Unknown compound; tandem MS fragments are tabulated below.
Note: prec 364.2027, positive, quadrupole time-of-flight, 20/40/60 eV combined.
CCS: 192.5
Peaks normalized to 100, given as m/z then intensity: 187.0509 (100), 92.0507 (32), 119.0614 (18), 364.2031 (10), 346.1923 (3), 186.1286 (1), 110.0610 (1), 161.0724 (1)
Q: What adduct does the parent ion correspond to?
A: [M+H]+
Q: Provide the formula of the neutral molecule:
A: C22H25N3O2
Q: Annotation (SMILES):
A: Cc1ccc2ncc(C(=O)Nc3c(C(C)C)cccc3C(C)C)c(=O)n2c1
